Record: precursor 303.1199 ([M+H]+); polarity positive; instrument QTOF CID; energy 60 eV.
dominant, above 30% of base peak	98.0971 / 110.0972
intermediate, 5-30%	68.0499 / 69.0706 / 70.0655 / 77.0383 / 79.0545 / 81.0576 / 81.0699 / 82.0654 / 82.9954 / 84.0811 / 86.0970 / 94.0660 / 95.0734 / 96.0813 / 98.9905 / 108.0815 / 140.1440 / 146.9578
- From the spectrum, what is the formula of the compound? C13H22N2O2S2
- Which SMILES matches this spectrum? CCCN1CCC(CNS(=O)(=O)c2cccs2)CC1
